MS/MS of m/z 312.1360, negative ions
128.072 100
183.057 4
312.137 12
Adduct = [M-H]-
Neutral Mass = 313.1426
Formula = C17H19N3O3
Fragments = 183.057 C11H7N2O-, 128.072 C6H10NO2-
Groups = carboxylic acid, amide, benzene ring, piperidine, pyrazole
Smiles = O=C(O)C1CCN(C(=O)Cc2ccc(-n3cccn3)cc2)CC1
Name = 1-{2-[4-(1H-pyrazol-1-yl)phenyl]acetyl}piperidine-4-carboxylic acid
Instrument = Bruker timsTOF Pro 2
Collision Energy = 20/40/60 eV combined
Ccs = 180.3
